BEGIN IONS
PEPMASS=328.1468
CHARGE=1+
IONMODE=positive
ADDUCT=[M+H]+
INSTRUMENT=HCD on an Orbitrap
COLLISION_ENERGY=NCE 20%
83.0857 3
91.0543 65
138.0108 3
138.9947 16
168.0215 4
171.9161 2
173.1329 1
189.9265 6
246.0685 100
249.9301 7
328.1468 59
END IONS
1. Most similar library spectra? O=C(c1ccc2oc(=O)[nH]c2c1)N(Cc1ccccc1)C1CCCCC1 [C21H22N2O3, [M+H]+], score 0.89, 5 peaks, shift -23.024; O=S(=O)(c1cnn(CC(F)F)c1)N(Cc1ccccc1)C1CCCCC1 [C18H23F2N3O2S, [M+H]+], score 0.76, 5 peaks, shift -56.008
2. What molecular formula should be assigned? C20H22ClNO
3. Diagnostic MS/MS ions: 91.0543 = benzyl/tropylium
4. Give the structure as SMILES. O=C(c1ccc(Cl)cc1)N(Cc1ccccc1)C1CCCCC1
5. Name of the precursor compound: FPS-ZM1
